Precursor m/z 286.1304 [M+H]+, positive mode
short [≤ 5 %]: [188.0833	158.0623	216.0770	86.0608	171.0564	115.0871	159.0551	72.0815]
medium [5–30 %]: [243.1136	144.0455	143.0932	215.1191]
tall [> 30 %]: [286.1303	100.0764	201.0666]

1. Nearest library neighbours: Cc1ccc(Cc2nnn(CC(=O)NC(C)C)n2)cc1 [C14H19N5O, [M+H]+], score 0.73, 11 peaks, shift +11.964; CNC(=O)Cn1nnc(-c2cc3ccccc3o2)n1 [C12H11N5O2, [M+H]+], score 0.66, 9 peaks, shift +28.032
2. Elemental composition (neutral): C14H15N5O2
3. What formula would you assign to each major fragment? 100.0764 C5H10NO+
4. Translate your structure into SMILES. CC(C)NC(=O)Cn1nnc(-c2cc3ccccc3o2)n1
5. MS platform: Bruker timsTOF Pro 2
6. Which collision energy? 20 eV
